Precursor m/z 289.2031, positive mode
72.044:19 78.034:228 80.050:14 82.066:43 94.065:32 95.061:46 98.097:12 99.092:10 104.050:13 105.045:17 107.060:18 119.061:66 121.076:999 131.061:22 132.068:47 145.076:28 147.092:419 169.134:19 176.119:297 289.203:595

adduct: [M+H]+
candidate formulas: C16H24N4O (+2.8 ppm), C14H29N2O2P (-2.9 ppm), C11H24F4N4 (+7.3 ppm); 9 CHNOPSFCl formulas within 10 ppm
formula: C16H24N4O
fragments: 176.119 C10H14N3+; 147.092 C9H11N2+; 132.068 C8H8N2+; 121.076 C7H9N2+; 119.061 C7H7N2+; 95.061 C5H7N2+; 82.066 C5H8N+; 78.034 C5H4N+
groups: amide; tertiary amine; pyridine; piperazine
smiles: O=C(CN1CCN(c2ccccn2)CC1)NC1CCCC1
instrument: Bruker timsTOF Pro 2
collision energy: stepped 20/40/60 eV
ccs: 173.5
